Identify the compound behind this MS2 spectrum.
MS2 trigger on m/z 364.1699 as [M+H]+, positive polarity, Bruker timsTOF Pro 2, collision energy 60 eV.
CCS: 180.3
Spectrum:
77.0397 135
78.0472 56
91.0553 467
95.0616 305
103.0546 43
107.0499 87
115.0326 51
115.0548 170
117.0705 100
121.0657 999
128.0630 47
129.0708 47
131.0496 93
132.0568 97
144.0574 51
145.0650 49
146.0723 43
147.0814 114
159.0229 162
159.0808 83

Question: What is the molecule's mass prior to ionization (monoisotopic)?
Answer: 363.1617
Question: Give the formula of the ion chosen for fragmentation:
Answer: C18H26N3O3S+
Question: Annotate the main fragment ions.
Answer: 121.0657 C8H9O+; 115.0548 C9H7+; 95.0616 C5H7N2+; 91.0553 C7H7+; 77.0397 C6H5+
Question: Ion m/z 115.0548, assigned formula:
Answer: C9H7+
Question: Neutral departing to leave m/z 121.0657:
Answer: C10H17N3O2S
Question: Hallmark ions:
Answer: 91.0553 = benzyl/tropylium, 77.0397 = phenyl
Question: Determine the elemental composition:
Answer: C18H25N3O3S
Question: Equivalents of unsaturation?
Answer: 8
Question: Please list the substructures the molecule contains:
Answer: methoxy; sulfonamide; benzene ring; imidazole
Question: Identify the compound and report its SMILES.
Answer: c1(C)nc(S(=O)(=O)N2CCCCCC2c2ccc(OC)cc2)cn1C
